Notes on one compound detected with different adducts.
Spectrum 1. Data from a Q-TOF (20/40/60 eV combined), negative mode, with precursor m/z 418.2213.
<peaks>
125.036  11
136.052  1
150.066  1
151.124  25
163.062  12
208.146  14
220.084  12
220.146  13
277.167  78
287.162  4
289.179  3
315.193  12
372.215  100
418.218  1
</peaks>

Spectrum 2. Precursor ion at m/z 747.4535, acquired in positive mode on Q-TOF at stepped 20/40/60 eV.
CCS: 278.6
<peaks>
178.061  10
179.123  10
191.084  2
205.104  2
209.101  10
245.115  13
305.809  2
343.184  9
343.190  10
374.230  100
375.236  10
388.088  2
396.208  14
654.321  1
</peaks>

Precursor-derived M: 373.2231 from 418.2213 as [M+HCOO]-, 373.2231 from 747.4535 as [2M+H]+.
Which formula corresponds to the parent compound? C18H27N7O2. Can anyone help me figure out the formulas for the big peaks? from the [M+HCOO]- precursor, 372.215 C18H26N7O2-, 277.167 C14H21N4O2-, 220.146 C12H18N3O-, 208.146 C11H18N3O-, 151.124 C9H15N2-. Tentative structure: CCC(CC)n1nc(C(=O)N2Cc3nnc(C)n3CC2C(=O)NC)cc1C.
